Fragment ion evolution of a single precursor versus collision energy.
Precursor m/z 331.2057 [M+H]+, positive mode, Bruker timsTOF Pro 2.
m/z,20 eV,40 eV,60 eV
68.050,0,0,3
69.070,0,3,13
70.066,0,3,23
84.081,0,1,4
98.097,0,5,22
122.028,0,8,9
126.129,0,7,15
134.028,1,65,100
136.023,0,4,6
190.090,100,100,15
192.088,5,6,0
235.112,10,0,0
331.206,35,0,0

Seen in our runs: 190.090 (C8H16NO2S+) tops the low-energy scan, 134.028 (C4H8NO2S+) tops the high-energy scan.
Fragments: 190.090 C8H16NO2S+, 134.028 C4H8NO2S+, 126.129 C8H16N+, 98.097 C6H12N+, 70.066 C4H8N+, 69.070 C5H9+
Formula: C16H30N2O3S
Smiles: CCCCC(C(=O)NC1CCCC(C)C1)N1CCCS1(=O)=O
